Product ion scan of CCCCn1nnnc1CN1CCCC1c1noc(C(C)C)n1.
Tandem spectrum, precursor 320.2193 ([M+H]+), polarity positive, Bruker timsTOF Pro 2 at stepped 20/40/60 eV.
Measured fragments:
70.065	4
82.065	3
111.092	11
124.087	4
194.130	100
208.156	13
